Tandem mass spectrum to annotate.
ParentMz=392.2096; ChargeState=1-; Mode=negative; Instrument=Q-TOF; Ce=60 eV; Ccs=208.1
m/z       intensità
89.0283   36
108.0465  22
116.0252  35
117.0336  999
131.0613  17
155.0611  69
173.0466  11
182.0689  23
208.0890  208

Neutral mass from [M-H]-: 392.2096 + 1.0073 = 393.2169 Da.
Of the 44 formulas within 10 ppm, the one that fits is C22H27N5O2 (+1.0 ppm, RDBE 12).
Fragment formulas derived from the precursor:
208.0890 C13H10N3-, loss of C9H16N2O2
116.0252 C6H2N3-, loss of C16H24N2O2
Fragmentation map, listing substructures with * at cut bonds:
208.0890 *c1cnc2c(cnn2Cc2ccccc2)c1
116.0252 *c1cnc2c(cnn2*)c1
Result: 1-benzyl-N-{[4-(dimethylamino)oxan-4-yl]methyl}-1H-pyrazolo[3,4-b]pyridine-5-carboxamide | C22H27N5O2 | c12cnn(Cc3ccccc3)c1ncc(C(=O)NCC1(N(C)C)CCOCC1)c2
